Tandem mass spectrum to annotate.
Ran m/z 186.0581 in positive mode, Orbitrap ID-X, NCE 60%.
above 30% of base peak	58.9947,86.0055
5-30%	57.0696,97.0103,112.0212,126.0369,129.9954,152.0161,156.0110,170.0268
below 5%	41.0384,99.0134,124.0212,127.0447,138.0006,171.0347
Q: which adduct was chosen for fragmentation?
[M+H]+
What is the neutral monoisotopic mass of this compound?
185.0510
Q: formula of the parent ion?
C8H12NO2S+
Top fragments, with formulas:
170.0268 C7H8NO2S+, 156.0110 C6H6NO2S+, 152.0161 C7H6NOS+, 129.9954 C4H4NO2S+, 126.0369 C6H8NS+, 112.0212 C5H6NS+, 86.0055 C3H4NS+, 57.0696 C4H9+
What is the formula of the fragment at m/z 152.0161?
C7H6NOS+
Which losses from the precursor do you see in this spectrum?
C4H8 (butene) to 129.9954; C3H6O2 (C3H6O2 (methyl acetate or propionic acid)) to 112.0212
Is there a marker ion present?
57.0696 = butyl cation
Elemental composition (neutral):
C8H11NO2S
Degree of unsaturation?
4
Functional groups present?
carboxylic acid, thiazole
Putative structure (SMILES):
CC(C)(C)c1ncsc1C(=O)O
